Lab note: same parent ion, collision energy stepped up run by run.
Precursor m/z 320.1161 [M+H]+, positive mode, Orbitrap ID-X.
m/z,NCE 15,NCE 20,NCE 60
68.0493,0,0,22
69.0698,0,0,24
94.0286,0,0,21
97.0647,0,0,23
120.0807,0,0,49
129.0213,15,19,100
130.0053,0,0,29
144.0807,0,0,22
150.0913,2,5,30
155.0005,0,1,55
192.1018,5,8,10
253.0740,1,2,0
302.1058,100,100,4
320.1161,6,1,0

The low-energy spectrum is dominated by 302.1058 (C16H17ClN3O+), the high-energy spectrum by 129.0213 (C5H6ClN2+).
Q: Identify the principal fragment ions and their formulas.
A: 302.1058 C16H17ClN3O+, 155.0005 C6H4ClN2O+, 150.0913 C9H12NO+, 144.0807 C10H10N+, 129.0213 C5H6ClN2+, 120.0807 C8H10N+, 97.0647 C6H9O+, 69.0698 C5H9+
Q: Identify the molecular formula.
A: C16H18ClN3O2
Q: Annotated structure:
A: c1cccn1C1(CC(=O)Nc2ccc(Cl)cn2)CCOCC1
